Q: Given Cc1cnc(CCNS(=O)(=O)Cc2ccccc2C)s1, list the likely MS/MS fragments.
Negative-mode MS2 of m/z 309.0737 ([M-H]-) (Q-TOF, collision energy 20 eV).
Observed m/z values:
205.011	999	C6H9N2O2S2-
309.072	868	C14H17N2O2S2-
112.022	646	C5H6NS-
184.046	43
169.030	33
169.060	26
141.051	25	C6H9N2S-
